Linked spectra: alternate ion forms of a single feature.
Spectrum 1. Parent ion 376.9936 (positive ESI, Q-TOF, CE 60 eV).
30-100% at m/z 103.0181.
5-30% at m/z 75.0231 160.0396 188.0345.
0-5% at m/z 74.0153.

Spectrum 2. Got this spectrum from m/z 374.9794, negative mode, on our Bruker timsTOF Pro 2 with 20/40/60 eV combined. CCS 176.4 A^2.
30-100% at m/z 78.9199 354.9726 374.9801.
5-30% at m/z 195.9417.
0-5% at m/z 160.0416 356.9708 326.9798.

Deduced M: 375.9863 from 376.9936 as [M+H]+; 375.9867 from 374.9794 as [M-H]-.
1. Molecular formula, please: C16H10BrFN2O3
2. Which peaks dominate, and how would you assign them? from the [M-H]- precursor, 354.9726 C16H8BrN2O3-; 78.9199 Br-
3. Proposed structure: C(=O)(Nc1ccc(Br)cc1F)c1ccc2c(c1)C(=O)N(C)C2=O
